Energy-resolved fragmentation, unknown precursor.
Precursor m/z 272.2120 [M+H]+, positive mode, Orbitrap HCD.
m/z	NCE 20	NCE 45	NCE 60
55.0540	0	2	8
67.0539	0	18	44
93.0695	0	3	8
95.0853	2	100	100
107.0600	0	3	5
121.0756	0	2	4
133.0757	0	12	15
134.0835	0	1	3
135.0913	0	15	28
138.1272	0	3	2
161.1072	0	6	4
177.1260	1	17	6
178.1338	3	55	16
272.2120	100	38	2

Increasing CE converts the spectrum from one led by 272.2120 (C17H26N3+) to one led by 95.0853 (C7H11+).
FRAGMENTS: 178.1338 C10H16N3+; 177.1260 C10H15N3+; 135.0913 C8H11N2+; 133.0757 C8H9N2+; 95.0853 C7H11+; 67.0539 C5H7+
FORMULA: C17H25N3
SMILES: Nc1ccc(N2CCN(C3CC4CCC3C4)CC2)cc1
